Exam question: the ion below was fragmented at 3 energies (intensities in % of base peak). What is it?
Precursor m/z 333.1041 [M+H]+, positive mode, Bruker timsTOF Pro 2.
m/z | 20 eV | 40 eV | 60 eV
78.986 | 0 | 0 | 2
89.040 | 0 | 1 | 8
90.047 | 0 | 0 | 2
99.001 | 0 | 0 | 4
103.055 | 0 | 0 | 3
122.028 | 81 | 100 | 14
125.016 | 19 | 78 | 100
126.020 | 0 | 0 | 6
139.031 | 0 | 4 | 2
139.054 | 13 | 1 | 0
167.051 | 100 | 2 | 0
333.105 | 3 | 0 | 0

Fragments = 122.028 C3H8NO2S+
Formula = C14H21ClN2O3S
Smiles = c1(Cl)ccccc1CC(C)(C)NC(=O)C(C)NS(C)(=O)=O
